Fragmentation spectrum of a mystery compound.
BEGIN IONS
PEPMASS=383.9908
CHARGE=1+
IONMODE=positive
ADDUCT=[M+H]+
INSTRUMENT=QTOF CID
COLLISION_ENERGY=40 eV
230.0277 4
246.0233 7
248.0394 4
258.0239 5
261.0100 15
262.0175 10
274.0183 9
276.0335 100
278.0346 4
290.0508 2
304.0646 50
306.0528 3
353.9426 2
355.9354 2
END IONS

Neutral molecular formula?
C15H14BrNO4S
Compound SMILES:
CCOc1c(Br)cc(C=Cc2ncc(C(=O)O)s2)cc1OC
